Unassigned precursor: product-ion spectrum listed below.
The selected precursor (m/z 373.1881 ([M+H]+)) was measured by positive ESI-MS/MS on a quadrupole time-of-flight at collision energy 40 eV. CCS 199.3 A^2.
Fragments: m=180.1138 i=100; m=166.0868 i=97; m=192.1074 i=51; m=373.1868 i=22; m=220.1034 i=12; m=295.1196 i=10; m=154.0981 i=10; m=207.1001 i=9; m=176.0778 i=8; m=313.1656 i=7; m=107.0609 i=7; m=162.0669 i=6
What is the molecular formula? C19H24N4O4. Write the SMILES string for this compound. COCc1cc(N(C)C2CCN(c3cc(OC)cc(OC)c3)C2=O)ncn1. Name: 1-(3,5-dimethoxyphenyl)-3-{[6-(methoxymethyl)pyrimidin-4-yl](methyl)amino}pyrrolidin-2-one.
